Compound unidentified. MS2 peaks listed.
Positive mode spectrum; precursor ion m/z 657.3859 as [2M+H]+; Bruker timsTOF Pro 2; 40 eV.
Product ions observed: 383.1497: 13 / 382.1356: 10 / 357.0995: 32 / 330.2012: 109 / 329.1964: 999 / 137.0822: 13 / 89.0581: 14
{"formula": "C18H24N4O2", "smiles": "Cc1ccc(C(C)C)cc1OCC(=O)N1CCn2c(C)nnc2C1"}
